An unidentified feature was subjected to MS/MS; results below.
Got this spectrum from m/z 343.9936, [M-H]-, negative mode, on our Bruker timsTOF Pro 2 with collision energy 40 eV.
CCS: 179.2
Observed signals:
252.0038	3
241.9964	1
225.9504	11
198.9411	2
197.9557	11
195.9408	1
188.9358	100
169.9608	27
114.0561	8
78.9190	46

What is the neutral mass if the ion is [M-H]-? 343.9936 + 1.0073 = 345.0009 Da.
Allowing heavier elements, C13H13BrFNO4 fits at -0.9 ppm (RDBE 7).
Peak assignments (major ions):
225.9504 C8H5BrNO2-, loss of C5H7FO2
197.9557 C7H5BrNO-, loss of C6H7FO3
188.9358 C6H3BrFO-, loss of C7H9NO3
114.0561 C5H8NO2-, loss of C8H4BrFO2
78.9190 Br-, loss of C13H12FNO4; bromide
The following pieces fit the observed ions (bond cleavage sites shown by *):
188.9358 *Oc1ccc(Br)cc1F
114.0561 *N1CCC(C(=O)O)C1
Final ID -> c1(OCC(=O)N2CCC(C(=O)O)C2)ccc(Br)cc1F | C13H13BrFNO4
